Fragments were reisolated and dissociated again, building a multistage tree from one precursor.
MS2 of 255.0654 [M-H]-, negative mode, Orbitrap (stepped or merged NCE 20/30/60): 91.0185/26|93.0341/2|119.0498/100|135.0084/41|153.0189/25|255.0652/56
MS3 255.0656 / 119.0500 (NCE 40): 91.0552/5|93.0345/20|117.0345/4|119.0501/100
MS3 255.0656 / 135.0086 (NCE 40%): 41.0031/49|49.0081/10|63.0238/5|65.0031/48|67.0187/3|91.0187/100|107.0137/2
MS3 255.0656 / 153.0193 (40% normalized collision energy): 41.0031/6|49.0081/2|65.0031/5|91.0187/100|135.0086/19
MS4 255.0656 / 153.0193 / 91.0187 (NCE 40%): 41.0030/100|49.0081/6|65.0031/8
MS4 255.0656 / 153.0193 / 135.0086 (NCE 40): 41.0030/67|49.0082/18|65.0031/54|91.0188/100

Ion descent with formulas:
C15H11O4-, minus C7H4O3 gives C8H7O-
C15H11O4-, minus C8H8O gives C7H3O3-
{"formula": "C15H12O4", "np_class": "Shikimates and Phenylpropanoids > Flavonoids > Chalcones", "smiles": "c1cc(C=CC(=O)c2ccc(O)cc2O)ccc1O", "name": "isoliquiritigenin", "main_family": "Fabaceae"}
